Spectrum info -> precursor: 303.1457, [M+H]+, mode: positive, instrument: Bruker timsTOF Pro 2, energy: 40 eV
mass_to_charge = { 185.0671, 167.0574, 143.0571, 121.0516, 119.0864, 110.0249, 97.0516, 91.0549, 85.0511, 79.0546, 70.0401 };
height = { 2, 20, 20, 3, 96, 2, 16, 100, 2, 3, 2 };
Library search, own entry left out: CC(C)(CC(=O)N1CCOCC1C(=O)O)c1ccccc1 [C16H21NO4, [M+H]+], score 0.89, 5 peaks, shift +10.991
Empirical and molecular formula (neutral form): C15H18N4O3
Structure, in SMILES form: CC(C)(CC(=O)Nc1ncn(CC(=O)O)n1)c1ccccc1
Name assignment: 2-[3-(3-methyl-3-phenylbutanamido)-1H-1,2,4-triazol-1-yl]acetic acid
